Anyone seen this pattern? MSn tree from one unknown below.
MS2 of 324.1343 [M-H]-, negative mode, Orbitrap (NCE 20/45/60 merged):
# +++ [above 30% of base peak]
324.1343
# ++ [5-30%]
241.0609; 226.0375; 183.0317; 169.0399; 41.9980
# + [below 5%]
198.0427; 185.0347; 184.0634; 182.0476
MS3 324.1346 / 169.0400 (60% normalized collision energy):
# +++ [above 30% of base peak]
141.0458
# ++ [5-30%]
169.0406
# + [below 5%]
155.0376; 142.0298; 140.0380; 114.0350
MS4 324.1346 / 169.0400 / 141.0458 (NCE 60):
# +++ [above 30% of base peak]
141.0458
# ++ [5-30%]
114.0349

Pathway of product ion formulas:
C18H18N3O3-, minus C8H13NO2 gives C10H5N2O-, minus CO gives C9H5N2-
Q: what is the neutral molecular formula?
C18H19N3O3
Connectivity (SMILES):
COc1ccc2nccc(C(=O)Nc3cc(C(C)(C)C)no3)c2c1
